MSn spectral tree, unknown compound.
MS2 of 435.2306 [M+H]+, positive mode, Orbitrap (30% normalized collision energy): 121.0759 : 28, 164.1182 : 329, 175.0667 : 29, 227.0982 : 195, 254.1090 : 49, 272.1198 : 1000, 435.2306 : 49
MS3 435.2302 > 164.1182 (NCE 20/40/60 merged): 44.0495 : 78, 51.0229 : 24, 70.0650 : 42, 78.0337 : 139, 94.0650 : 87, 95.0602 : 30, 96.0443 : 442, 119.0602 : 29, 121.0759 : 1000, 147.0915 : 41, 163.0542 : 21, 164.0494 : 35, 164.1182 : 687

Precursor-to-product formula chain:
C24H28FN6O+ -(C15H14FN3O)-> C9H14N3+
1. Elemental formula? C24H27FN6O
2. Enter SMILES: c1ccc(-n2ncc(C(=O)N3CCN(c4ccccn4)CC3)c2C2CCNCC2)cc1F
3. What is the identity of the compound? 1-[1-(3-FLUOROPHENYL)-5-(PIPERIDIN-4-YL)-1H-PYRAZOLE-4-CARBONYL]-4-(PYRIDIN-2-YL)PIPERAZINE
